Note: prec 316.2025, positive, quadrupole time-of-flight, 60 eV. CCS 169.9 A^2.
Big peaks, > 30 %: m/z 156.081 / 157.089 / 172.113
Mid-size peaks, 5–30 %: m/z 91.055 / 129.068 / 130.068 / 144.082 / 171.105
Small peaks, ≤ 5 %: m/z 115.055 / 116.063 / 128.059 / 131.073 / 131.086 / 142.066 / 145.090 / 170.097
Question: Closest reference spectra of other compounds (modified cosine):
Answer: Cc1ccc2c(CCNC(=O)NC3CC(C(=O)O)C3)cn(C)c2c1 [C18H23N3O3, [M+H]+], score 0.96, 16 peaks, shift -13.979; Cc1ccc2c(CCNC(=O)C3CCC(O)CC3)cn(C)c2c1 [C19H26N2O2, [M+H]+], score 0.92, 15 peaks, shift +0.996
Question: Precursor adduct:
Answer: [M+H]+
Question: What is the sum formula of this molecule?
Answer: C18H25N3O2
Question: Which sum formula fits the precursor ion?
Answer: C18H26N3O2+
Question: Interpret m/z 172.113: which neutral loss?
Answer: C6H12N2O2
Question: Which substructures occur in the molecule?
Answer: urea; benzene ring; indole
Question: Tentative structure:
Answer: Cc1ccc2c(CCNC(=O)NC3CCOCC3)cn(C)c2c1
Question: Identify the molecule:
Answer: 3-[2-(1,6-dimethyl-1H-indol-3-yl)ethyl]-1-(oxan-4-yl)urea
